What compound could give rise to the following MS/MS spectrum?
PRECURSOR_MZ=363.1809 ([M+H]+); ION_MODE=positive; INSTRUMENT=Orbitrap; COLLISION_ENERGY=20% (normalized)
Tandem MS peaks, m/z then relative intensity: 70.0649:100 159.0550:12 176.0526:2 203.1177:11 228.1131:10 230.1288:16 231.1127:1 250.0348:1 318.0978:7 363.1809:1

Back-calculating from [M+H]+, 363.1809 - 1.0073 yields a neutral mass of 362.1736 Da.
34 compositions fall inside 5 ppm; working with C21H22N4O2 (-1.8 ppm; RDBE 13).
Fragments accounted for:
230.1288 C13H16N3O+, loss of C8H7NO
228.1131 C13H14N3O+, loss of C8H9NO
203.1177 C12H15N2O+, loss of C9H8N2O
159.0550 C9H7N2O+, loss of C12H16N2O
70.0649 C4H8N+, loss of C17H15N3O2; pyrrolinium (proline/pyrrolidine immonium)
So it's Cc1ccc(NC(=O)N2CCCC2c2nc(-c3ccccc3C)no2)cc1, which fits C21H22N4O2.
